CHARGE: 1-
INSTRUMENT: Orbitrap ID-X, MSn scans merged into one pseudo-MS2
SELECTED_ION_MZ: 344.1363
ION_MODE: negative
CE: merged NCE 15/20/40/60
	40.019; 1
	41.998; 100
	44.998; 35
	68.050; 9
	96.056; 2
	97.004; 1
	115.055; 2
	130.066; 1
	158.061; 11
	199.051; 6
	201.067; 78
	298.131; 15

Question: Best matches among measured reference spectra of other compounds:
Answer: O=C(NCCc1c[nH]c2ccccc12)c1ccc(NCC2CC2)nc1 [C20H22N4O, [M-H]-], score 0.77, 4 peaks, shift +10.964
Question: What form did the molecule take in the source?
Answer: [M+HCOO]-
Question: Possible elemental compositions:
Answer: C15H17N5O2 (-0.4 ppm), C7H19ClFN9O (-1.4 ppm), C12H23F2NO3S (+4.8 ppm); 13 CHNOPSFCl formulas within 5 ppm
Question: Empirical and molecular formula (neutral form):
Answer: C15H17N5O2
Question: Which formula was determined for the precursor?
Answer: C16H18N5O4-
Question: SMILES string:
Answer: CCn1nncc1C(=O)N1Cc2ccccc2CC1C(N)=O
